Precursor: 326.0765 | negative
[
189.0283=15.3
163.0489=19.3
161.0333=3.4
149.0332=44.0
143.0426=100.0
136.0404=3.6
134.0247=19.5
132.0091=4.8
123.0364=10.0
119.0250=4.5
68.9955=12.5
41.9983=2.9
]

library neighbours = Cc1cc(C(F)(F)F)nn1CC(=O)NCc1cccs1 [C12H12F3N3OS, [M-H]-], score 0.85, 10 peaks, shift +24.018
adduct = [M-H]-
candidate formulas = C9H15F6N3OS (-0.7 ppm), C14H12F3N3O3 (+2.1 ppm), C12H17F3NO4P (-2.9 ppm); 35 CHNOPSFCl formulas within 5 ppm
formula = C14H12F3N3O3
fragments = 189.0283 C7H4F3N2O-; 163.0489 C6H6F3N2-; 149.0332 C5H4F3N2-; 143.0426 C6H5F2N2-; 134.0247 C7H4NO2-; 132.0091 C7H2NO2-; 123.0364 C6H4FN2-; 68.9955 CF3-
groups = amide; benzene ring; pyrazole; trifluoromethyl
smiles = Cc1cc(C(F)(F)F)nn1CC(=O)Nc1ccc2c(c1)OCO2
instrument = Orbitrap ID-X
collision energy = NCE 45%
